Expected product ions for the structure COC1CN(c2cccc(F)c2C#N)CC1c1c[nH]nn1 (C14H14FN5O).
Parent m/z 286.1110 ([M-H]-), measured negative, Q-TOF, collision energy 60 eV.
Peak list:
91.030,9 "C5H3N2-"
94.041,66 "C4H4N3-"
95.049,22
105.045,13 "C6H5N2-"
115.030,53 "C7H3N2-"
120.024,17 "C7H3FN-"
120.029,8
123.043,10 "C5H5N3O-"
134.038,10 "C6H4N3O-"
135.035,100 "C7H4FN2-"
138.068,7 "C6H8N3O-"
165.044,7 "C11H5N2-"
